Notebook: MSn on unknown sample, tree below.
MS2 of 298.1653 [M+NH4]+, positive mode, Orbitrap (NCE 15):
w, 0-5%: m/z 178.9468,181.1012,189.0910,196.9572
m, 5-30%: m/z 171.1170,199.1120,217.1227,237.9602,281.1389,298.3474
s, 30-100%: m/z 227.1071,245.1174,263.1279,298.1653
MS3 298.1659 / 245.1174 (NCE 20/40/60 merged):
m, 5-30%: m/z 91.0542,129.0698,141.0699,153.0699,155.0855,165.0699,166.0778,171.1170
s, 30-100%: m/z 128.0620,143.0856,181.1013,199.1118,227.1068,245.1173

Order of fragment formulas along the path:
C15H24NO5+, minus H7NO2 gives C15H17O3+
formula	C15H20O5
class	Prenol lipids / Terpene lactones
np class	Terpenoids / Sesquiterpenoids
smiles	C=C1C(=O)OC2C1C(O)CC1(C)C(O)CCC(C=O)C21
reported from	Centaurea zuccariniana
